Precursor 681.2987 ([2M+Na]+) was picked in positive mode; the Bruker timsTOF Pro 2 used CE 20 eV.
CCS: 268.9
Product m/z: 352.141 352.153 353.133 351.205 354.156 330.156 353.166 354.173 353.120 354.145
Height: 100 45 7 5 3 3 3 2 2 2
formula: C18H20FN3O2
